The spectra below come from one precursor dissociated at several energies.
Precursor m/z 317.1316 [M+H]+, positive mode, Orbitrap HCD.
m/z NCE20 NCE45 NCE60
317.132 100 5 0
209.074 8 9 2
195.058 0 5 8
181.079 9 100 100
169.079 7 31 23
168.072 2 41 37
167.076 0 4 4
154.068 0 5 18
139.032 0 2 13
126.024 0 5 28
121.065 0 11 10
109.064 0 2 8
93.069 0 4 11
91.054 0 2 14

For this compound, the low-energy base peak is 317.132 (C17H21N2O2S+) and the high-energy base peak is 181.079 (C9H13N2S+).
FRAGMENTS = 181.079 C9H13N2S+; 169.079 C8H13N2S+; 168.072 C8H12N2S+; 154.068 C8H12NS+; 139.032 C6H7N2S+; 126.024 C5H6N2S+; 121.065 C8H9O+; 93.069 C7H9+
FORMULA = C17H20N2O2S
SMILES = Cc1cccc(OCC(=O)Nc2nc3c(s2)CCC(C)C3)c1
